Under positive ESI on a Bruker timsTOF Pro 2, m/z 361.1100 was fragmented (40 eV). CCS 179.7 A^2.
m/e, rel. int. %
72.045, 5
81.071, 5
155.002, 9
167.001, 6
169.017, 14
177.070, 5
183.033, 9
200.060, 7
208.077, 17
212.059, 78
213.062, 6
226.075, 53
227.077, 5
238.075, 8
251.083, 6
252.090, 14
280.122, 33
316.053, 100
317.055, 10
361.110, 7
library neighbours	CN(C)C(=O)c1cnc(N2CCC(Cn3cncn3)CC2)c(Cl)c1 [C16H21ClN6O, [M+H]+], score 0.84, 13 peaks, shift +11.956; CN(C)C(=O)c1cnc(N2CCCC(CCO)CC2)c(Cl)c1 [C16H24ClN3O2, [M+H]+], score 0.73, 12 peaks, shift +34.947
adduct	[M+H]+
formula	C14H21ClN4O3S
fragments	316.053 C12H15ClN3O3S+; 280.122 C14H19ClN3O+; 252.090 C12H15ClN3O+; 226.075 C10H13ClN3O+; 212.059 C9H11ClN3O+
rdbe	6
smiles	CN(C)C(=O)c1cnc(N2CCC(CS(N)(=O)=O)CC2)c(Cl)c1
